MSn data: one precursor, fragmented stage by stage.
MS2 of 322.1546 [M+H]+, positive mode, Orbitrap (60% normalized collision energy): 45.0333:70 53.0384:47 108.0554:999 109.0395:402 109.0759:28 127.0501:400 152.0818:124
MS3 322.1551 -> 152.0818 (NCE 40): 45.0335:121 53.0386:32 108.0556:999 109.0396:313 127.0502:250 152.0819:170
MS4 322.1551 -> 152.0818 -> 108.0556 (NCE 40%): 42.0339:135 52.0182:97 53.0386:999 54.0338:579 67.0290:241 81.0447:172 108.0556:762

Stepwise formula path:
C19H20N3O2+ -(C12H10O)-> C7H10N3O+ -(C2H4O)-> C5H6N3+
1. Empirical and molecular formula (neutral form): C19H19N3O2
2. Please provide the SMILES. Cc1cc(C(=O)NCCOc2ccccc2-c2ccccc2)n[nH]1
